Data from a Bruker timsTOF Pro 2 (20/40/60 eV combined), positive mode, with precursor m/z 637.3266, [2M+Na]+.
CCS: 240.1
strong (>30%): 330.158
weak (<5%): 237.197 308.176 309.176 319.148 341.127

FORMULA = C19H21N3O
FRAGMENTS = 330.158 C19H21N3NaO+
RDBE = 11
